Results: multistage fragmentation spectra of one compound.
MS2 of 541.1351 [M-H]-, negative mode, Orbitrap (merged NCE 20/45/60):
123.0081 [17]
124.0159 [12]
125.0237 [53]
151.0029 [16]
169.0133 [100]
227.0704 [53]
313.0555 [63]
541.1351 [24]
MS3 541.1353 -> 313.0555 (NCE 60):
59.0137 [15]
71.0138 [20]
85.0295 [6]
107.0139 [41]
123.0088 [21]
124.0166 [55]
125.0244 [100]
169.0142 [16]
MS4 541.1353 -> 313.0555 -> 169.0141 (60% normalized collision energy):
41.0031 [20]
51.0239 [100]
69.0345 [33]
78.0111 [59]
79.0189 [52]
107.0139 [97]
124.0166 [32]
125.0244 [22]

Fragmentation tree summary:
C27H25O12- -(C14H12O3)-> C13H13O9- -(C6H8O4)-> C7H5O5-
formula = C27H26O12
class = Stilbenes
smiles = C1(O)C(O)C(COC(=O)c2cc(O)c(O)c(O)c2)OC(Oc2ccc(C=Cc3cc(O)cc(O)c3)cc2)C1O
name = Resveratrol 4'-(6-galloylglucoside)
